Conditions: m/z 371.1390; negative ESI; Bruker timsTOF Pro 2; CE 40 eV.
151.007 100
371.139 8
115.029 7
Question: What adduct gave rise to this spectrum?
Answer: [M-H]-
Question: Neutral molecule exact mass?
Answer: 372.1465
Question: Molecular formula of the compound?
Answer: C18H21ClN6O
Question: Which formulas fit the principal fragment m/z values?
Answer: 151.007 C7H4ClN2-, 115.029 C7H3N2-
Question: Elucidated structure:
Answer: Cc1cc(N2CCCC(NC(=O)c3n[nH]c4ccc(Cl)cc34)C2)n(C)n1
